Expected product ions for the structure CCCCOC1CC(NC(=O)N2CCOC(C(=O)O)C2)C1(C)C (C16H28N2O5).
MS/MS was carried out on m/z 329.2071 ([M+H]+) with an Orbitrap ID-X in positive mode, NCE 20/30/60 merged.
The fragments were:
(43.0177, 3) [C2H3O+]; (56.0493, 7) [C3H6N+]; (58.0649, 26) [C3H8N+]; (68.0492, 3) [C4H6N+]; (79.0539, 9) [C6H7+]; (81.0696, 36) [C6H9+]; (84.0441, 4) [C4H6NO+]; (86.0597, 70) [C4H8NO+]; (98.0961, 32) [C6H12N+]; (112.0390, 3) [C5H6NO2+]; (124.0754, 8) [C7H10NO+]; (129.0656, 2) [C5H9N2O2+]; (130.0496, 39) [C5H8NO3+]; (132.0653, 100) [C5H10NO3+]; (142.0861, 2) [C7H12NO2+]; (175.0713, 3) [C6H11N2O4+]; (176.0553, 5); (255.1339, 20) [C12H19N2O4+]; (329.2071, 31) [C16H29N2O5+]
